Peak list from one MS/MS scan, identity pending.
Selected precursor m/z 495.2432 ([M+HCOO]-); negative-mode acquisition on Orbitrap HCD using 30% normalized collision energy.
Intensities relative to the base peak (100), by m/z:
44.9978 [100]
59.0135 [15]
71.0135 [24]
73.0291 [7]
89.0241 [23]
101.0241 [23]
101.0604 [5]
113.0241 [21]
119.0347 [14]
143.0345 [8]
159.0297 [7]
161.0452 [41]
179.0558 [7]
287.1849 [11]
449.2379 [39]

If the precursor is [M+HCOO]-, then M = 495.2432 - 44.9982 = 450.2450 Da.
Exam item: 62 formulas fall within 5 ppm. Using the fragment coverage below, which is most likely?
C22H39FO6S -0.3 ppm, 100%
C18H30N10O4 -0.3 ppm, 100%
C21H38O10 -3.3 ppm, 100%
Tie-break: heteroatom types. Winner C21H38O10 (-3.3 ppm, RDBE 3); runner-up C18H30N10O4 needs more element kinds.
Fragment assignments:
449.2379 C21H37O10-, loss of formic acid from the adduct (CH2O2)
161.0452 C6H9O5-, loss of C16H30O7
119.0347 C4H7O4-, loss of C18H32O8
113.0241 C5H5O3-, loss of C17H34O9; hexuronic-acid or hexose ring fragment
101.0241 C4H5O3-, loss of C18H34O9
89.0241 C3H5O3-, loss of C19H34O9
71.0135 C3H3O2-, loss of C19H36O10
59.0135 C2H3O2-, loss of C20H36O10; acetate or sugar cross-ring ion
44.9978 CHO2-, loss of C21H38O10
Cleaved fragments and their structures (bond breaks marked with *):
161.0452 *C1OC(CO)C(O)C(O)C1O
119.0347 *OC(CO)C(O)C(*)O
101.0241 *C(O)C(O)C(*)CO
The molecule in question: Atractyloside B (C21H38O10), SMILES C1(C(C)(C)OC2OC(CO)C(O)C(O)C2O)CCC(O)(CO)C2CC(O)C(C)(O)C2C1.
Isomers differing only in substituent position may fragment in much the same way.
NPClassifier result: Terpenoids; Sesquiterpenoids
